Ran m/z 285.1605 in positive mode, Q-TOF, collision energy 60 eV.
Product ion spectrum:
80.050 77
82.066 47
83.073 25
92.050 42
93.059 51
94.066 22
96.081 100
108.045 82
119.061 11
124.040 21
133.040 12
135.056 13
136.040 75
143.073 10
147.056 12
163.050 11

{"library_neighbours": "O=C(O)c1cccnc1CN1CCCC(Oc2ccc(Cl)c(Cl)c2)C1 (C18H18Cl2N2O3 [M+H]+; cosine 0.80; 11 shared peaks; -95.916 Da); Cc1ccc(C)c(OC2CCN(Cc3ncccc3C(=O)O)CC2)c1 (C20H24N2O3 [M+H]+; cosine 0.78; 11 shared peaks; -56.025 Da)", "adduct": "[M+H]+", "formula": "C17H20N2O2", "fragments": "136.040 C7H6NO2+; 108.045 C6H6NO+; 96.081 C6H10N+; 93.059 C6H7N+; 80.050 C5H6N+", "smiles": "CC12CN(Cc3ncccc3C(=O)O)CC1C1C=CC2C1"}
